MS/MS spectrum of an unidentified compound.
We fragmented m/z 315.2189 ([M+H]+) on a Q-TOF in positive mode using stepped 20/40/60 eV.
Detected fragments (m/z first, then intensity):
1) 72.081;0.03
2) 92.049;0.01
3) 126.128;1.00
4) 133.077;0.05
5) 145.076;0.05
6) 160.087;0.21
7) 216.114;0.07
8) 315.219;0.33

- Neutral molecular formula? C18H26N4O
- What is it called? 2-(azepan-1-yl)-N-[(1-methyl-1H-1,3-benzodiazol-2-yl)methyl]propanamide
- Can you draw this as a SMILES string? CC(C(=O)NCc1nc2ccccc2n1C)N1CCCCCC1
